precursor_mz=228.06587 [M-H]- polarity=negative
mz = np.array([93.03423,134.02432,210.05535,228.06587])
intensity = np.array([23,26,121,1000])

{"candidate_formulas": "C8H12ClN5O (+0.5 ppm), C7H12N5O2P (+1.2 ppm), C11H13F2NS (-2.3 ppm), C8H11F4NO2 (+2.4 ppm), C13H11NO3 (-3.3 ppm); 7 CHNOPSFCl formulas within 5 ppm", "formula": "C13H11NO3", "class": "Anilides", "groups": "amide, phenol, benzene ring", "smiles": "O=C(Nc1ccc(O)cc1)c1ccccc1O", "name": "osalmid", "instrument": "Orbitrap ID-X", "collision_energy": "NCE 20"}
